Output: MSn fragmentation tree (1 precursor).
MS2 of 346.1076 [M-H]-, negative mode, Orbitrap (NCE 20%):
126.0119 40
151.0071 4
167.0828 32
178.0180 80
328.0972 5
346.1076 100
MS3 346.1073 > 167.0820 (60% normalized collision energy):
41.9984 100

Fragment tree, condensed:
C16H17ClN5O2- -(C8H6ClN3)-> C8H11N2O2-
What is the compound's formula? C16H18ClN5O2
Proposed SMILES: Clc1ccc(-n2ncc(C(=O)NC3(C(N)=O)CCCCC3)n2)cc1
